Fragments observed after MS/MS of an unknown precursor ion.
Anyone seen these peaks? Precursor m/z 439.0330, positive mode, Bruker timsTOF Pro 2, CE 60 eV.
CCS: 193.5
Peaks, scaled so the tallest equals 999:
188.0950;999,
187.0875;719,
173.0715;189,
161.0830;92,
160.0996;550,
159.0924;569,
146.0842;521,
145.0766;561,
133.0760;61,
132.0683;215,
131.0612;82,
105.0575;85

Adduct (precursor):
[M+H]+
Determine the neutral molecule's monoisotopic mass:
438.0249
Best-matching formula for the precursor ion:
C18H20BrN2O4S+
Which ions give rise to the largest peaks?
188.0950 C11H12N2O+; 187.0875 C11H11N2O+; 159.0924 C10H11N2+
Give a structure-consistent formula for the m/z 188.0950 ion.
C11H12N2O+
m/z 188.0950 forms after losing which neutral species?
C7H8BrO3S
What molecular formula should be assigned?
C18H19BrN2O4S
rdbe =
10
Which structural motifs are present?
lactam; methoxy; aniline nitrogen; sulfonamide; benzene ring; aryl bromide
Predicted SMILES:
O=S(=O)(Nc1ccc2c(c1)CCC(=O)N2CCOC)c1ccccc1Br
Structure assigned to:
2-bromo-N-[1-(2-methoxyethyl)-2-oxo-1,2,3,4-tetrahydroquinolin-6-yl]benzene-1-sulfonamide
